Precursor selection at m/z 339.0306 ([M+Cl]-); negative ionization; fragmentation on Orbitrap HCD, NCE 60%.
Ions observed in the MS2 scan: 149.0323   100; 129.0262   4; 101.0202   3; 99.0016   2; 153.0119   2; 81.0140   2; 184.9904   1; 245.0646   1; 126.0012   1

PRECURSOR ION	C11H11ClF3N4OS-
FORMULA	C11H11F3N4OS
GROUPS	amide; pyrazole; thiazole; trifluoromethyl
SMILES	Cc1cc(C(F)(F)F)nn1CCC(=O)Nc1nccs1
NAME	3-[5-methyl-3-(trifluoromethyl)-1H-pyrazol-1-yl]-N-(1,3-thiazol-2-yl)propanamide
